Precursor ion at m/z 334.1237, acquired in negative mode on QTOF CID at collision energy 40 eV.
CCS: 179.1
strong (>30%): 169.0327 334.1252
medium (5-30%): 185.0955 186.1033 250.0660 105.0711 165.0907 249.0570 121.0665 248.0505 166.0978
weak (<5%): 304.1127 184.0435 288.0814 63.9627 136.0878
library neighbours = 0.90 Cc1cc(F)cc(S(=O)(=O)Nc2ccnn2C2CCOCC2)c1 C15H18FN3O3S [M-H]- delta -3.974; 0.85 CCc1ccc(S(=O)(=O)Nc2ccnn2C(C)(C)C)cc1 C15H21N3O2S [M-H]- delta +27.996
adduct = [M-H]-
candidate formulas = C8H23ClFN7O2S (+1.0 ppm), C16H21N3O3S (+1.8 ppm), C10H23F2N3O5S (-5.0 ppm); 59 CHNOPSFCl formulas within 10 ppm
formula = C16H21N3O3S
smiles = CCc1cccc(S(=O)(=O)Nc2ccnn2C2CCCOC2)c1
